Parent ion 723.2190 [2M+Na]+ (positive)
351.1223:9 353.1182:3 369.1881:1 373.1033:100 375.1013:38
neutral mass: 350.1146
formula: C16H19ClN4O3
rdbe: 9
instrument: Bruker timsTOF Pro 2
collision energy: stepped 20/40/60 eV
ccs: 250.9
